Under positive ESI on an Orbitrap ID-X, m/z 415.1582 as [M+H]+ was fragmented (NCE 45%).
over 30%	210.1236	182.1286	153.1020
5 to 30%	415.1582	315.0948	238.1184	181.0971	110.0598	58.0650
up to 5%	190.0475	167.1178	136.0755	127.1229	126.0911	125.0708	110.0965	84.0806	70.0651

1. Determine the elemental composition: C18H21F3N4O4
2. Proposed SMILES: CCN1CCC2(CC1)NC(=O)N(CC(=O)Nc1ccc(OC(F)(F)F)cc1)C2=O
